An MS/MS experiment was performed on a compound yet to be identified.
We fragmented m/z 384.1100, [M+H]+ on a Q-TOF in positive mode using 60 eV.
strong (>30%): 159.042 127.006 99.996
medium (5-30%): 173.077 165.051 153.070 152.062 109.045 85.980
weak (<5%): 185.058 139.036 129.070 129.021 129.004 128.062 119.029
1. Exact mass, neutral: 383.1012
2. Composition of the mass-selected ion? C18H18ClF3N3O+
3. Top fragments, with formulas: 165.051 C10H7F2+; 159.042 C8H6F3+
4. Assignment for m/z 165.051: C10H7F2+
5. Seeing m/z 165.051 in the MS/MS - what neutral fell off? C8H11ClFN3O
6. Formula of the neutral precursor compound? C18H17ClF3N3O
7. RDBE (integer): 10
8. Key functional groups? amide; benzene ring; pyrimidine; trifluoromethyl; aryl chloride
9. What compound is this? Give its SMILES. Cc1ncc(Cl)c(C(=O)NC2CCCC2c2ccccc2C(F)(F)F)n1
